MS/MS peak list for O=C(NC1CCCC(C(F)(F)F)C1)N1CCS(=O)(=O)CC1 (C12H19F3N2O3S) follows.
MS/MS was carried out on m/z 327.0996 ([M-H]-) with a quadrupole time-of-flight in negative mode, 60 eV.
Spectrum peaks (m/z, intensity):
mass: 63.963, 78.987, 64.971, 125.059, 70.068
abundance: 100, 11, 9, 4, 3
label: O2S-, CH3O2S-, HO2S-, C5H8F3-, C4H8N-
Ion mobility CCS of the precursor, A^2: 170.9
